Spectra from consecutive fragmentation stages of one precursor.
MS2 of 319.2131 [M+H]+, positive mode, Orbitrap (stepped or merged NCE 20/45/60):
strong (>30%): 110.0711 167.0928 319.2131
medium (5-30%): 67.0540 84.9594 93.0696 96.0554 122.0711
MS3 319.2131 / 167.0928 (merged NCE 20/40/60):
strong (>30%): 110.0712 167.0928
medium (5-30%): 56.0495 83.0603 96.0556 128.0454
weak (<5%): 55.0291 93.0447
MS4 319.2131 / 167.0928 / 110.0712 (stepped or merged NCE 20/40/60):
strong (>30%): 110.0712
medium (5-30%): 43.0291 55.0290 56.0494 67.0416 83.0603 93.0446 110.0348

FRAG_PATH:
C17H27N4O2+, minus C10H16O gives C7H11N4O+, minus C2H3NO gives C5H8N3+
1. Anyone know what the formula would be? C17H26N4O2
2. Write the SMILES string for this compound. CN1CCn2nc(NC(=O)CCC3CCCCCC3)cc2C1=O
3. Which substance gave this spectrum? 3-cycloheptyl-N-{5-methyl-4-oxo-4H,5H,6H,7H-pyrazolo[1,5-a]pyrazin-2-yl}propanamide
